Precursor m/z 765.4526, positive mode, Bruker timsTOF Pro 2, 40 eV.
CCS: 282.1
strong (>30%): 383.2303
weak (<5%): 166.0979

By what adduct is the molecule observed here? [2M+H]+
Exact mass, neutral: 382.2230
Deduce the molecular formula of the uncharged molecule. C19H26N8O
Identify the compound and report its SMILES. Cc1nnc2ccc(NCC3CC(=O)N(C(C)(C)C)C3c3cnn(C)c3)nn12
